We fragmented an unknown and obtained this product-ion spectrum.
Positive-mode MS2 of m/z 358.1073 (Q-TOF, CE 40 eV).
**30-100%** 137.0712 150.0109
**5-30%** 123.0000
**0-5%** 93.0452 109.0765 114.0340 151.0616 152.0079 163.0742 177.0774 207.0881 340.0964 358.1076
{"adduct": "[M+H]+", "formula": "C17H16ClN5O2", "groups": "amide; nitrile; benzene ring; morpholine; pyrimidine; aryl chloride", "smiles": "N#Cc1ccc(CNC(=O)c2cc(N3CCOCC3)ncn2)cc1Cl"}
